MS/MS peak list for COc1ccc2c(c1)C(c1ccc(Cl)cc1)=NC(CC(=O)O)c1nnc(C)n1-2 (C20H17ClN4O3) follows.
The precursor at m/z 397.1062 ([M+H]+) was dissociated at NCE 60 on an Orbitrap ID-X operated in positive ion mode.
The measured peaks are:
109.0508 [56]; 137.0152 [39]; 201.0897 [37]; 227.0497 [17]; 235.0870 [15]; 269.0480 [100]; 270.0676 [31]; 275.1060 [17]; 280.0759 [13]; 285.0793 [43]; 295.0742 [58]; 309.0791 [16]; 310.0748 [49]; 311.0824 [44]; 323.0684 [15]; 337.0854 [64]
